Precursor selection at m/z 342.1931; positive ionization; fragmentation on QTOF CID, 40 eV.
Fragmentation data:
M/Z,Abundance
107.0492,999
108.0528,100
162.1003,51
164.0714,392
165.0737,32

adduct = [M+H]+
neutral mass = 341.1852
precursor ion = C18H24N5O2+
fragments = 164.0714 C9H10NO2+, 107.0492 C7H7O+
diagnostic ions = 107.0492 = hydroxybenzyl
formula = C18H23N5O2
rdbe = 10
groups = amide, secondary amine, aniline nitrogen, benzene ring, piperidine
name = 2-[4-({[1-(pyridazin-3-yl)piperidin-3-yl]amino}methyl)phenoxy]acetamide
smiles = NC(=O)COc1ccc(CNC2CCCN(c3cccnn3)C2)cc1
